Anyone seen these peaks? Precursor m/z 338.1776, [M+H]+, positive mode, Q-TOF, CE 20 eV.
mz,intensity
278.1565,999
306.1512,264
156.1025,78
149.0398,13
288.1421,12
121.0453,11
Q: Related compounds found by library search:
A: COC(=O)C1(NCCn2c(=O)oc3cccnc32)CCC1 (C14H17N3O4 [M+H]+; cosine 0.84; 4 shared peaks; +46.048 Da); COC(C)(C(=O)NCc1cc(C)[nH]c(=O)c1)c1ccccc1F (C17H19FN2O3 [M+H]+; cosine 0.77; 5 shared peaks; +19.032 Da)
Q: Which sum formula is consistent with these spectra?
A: C18H24FNO4
Q: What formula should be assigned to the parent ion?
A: C18H25FNO4+
Q: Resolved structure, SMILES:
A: COC(C)(C(=O)N1CCC(CCC(=O)O)CC1)c1ccccc1F
